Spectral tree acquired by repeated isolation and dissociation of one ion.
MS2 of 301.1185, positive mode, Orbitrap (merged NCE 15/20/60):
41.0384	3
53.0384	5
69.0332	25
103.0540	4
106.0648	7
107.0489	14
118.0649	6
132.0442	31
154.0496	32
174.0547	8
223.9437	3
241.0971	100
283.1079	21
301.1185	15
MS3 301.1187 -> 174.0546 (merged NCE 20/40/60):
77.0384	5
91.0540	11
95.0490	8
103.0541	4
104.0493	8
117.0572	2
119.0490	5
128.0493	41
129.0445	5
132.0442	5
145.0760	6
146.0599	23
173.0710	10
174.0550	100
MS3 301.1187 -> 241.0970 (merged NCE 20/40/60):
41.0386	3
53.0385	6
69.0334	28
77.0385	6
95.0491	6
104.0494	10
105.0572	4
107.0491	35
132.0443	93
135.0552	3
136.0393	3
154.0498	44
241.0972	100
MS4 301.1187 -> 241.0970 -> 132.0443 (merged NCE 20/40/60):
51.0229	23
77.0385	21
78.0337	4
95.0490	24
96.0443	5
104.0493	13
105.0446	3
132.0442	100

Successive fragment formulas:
C16H17N2O4+ -(C6H9NO2)-> C10H8NO2+
C16H17N2O4+ -(C2H4O2)-> C14H13N2O2+ -(C6H7NO)-> C8H6NO+
ADDUCT	[M+H]+
FORMULA	C16H16N2O4
SMILES	O=C(O)CCc1ccc(NC(=O)c2cc(C3CC3)on2)cc1
